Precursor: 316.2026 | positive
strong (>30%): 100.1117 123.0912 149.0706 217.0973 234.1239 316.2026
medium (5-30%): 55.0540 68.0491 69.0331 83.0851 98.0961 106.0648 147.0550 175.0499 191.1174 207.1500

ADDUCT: [M+H]+
NEUTRAL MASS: 315.1947
FORMULA: C18H25N3O2
FRAGMENTS: 234.1239 C12H16N3O2+, 217.0973 C12H13N2O2+, 149.0706 C8H9N2O+, 123.0912 C7H11N2+, 100.1117 C6H14N+, 83.0851 C6H11+, 69.0331 C4H5O+, 55.0540 C4H7+
SMILES: Cc1ccc(NC(=O)NC2CCCCC2)cc1NC(=O)C1CC1
INSTRUMENT: Orbitrap ID-X
COLLISION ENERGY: merged NCE 20/30/60
